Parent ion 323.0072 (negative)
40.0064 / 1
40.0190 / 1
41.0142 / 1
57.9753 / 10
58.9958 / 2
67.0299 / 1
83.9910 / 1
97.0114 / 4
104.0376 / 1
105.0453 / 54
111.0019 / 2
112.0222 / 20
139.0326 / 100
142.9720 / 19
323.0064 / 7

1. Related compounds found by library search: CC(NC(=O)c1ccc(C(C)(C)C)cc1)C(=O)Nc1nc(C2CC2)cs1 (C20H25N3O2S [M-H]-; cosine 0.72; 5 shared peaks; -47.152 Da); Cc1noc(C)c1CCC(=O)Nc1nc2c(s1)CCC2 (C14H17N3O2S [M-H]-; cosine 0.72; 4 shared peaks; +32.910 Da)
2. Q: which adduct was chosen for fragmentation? [M-H]-
3. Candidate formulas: C7H10ClFN8S2 (+0.7 ppm), C13H13N2O2PS2 (-3.5 ppm), C14H13ClN2OS2 (-4.0 ppm); 57 CHNOPSFCl formulas within 5 ppm
4. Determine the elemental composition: C14H13ClN2OS2
5. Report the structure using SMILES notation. O=C(CSc1ccc(Cl)cc1)Nc1nc2c(s1)CCC2
6. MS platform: Orbitrap ID-X, MSn scans merged into one pseudo-MS2
7. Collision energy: stepped or merged NCE 20/30/40/60
